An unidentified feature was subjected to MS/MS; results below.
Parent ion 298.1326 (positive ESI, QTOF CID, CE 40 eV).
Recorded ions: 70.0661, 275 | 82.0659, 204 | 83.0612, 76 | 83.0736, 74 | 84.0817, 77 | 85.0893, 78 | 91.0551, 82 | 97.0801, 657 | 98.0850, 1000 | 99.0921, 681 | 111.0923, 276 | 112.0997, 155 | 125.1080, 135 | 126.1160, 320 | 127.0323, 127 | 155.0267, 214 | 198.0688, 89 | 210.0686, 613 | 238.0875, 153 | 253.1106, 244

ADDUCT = [M+H]+
FORMULA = C14H20ClN3O2
GROUPS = amide; tertiary amine; benzene ring; piperazine; aryl chloride
NAME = 2-{4-[2-(4-chlorophenoxy)ethyl]piperazin-1-yl}acetamide
SMILES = NC(=O)CN1CCN(CCOc2ccc(Cl)cc2)CC1
